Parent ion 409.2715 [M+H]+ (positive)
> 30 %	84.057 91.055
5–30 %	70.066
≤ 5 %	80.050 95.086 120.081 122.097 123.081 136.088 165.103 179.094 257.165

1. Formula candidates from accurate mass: C23H32N6O (+1.1 ppm), C15H33F5N6O (+1.5 ppm), C24H37FO4 (-8.2 ppm), C17H37FN6O2S (-9.9 ppm); 40 CHNOPSFCl formulas within 10 ppm
2. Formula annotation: C23H32N6O
3. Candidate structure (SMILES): C1CCN(C(=O)NC2CCC3CN(Cc4ccccc4)CC3C2)C1c1nncn1C
4. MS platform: Bruker timsTOF Pro 2
5. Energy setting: 60 eV
6. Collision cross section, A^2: 192.8
